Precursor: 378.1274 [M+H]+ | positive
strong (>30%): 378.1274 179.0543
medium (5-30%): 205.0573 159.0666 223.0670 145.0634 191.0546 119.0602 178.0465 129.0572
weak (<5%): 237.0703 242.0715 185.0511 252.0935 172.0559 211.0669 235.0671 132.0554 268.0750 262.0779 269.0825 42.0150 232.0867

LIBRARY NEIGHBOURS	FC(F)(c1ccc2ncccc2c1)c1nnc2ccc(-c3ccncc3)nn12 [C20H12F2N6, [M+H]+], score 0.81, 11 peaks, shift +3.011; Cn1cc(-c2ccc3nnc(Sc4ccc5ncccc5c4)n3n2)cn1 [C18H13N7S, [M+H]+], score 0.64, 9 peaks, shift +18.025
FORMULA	C19H13F2N7
SMILES	c1(C(F)(F)c2ccc3ncccc3c2)nnc2ccc(-c3cnn(C)c3)nn12
INSTRUMENT	Orbitrap ID-X
COLLISION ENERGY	stepped or merged NCE 20/60
